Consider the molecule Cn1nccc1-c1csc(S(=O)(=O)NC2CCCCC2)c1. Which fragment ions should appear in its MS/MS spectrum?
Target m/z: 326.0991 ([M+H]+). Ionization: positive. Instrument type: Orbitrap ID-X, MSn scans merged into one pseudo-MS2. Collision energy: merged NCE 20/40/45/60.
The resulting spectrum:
- [42.0338, 10] C2H4N+
- [55.0540, 8] C4H7+
- [97.0106, 11]
- [163.0324, 17] C8H7N2S+
- [164.0402, 68] C8H8N2S+
- [165.0481, 68] C8H9N2S+
- [244.0210, 11] C8H10N3O2S2+
- [326.0993, 100] C14H20N3O2S2+
